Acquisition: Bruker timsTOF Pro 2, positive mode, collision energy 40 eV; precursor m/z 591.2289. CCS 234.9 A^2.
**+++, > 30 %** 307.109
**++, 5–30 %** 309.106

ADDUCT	[2M+Na]+
FORMULA	C13H20N2O3S
